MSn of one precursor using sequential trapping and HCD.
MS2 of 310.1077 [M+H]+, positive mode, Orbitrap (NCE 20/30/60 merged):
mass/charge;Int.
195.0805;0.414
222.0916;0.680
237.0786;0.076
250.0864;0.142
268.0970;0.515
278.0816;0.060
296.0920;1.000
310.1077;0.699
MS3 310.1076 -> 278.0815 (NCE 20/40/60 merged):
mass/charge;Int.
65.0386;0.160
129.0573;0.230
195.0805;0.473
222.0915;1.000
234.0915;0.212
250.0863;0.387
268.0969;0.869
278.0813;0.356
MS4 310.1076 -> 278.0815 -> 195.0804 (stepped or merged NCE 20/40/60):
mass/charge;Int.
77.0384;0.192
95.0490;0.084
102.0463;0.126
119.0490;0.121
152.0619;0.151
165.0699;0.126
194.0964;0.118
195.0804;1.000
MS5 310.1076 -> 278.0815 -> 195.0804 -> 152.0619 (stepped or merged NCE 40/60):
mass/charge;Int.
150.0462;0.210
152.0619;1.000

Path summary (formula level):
C18H16NO4+ -(CH4O)-> C17H12NO3+
- Anyone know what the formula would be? C18H15NO4
- Report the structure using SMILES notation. c1(C)nc(C(=O)OC)c(O)c2ccc(Oc3ccccc3)cc12
